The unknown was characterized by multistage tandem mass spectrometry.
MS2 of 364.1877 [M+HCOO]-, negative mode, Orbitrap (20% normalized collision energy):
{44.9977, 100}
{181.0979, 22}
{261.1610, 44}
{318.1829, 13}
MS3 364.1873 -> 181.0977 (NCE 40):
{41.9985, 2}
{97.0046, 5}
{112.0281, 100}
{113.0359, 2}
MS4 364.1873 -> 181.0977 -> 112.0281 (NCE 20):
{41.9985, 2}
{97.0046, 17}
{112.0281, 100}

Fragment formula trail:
C18H26N3O5- -(C9H13NO3)-> C9H13N2O2- -(C5H9)-> C4H4N2O2-
Formula: C17H25N3O3. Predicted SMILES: CCc1cc(C(=O)N(CC(=O)NC)CC2CCC2)cn(C)c1=O.
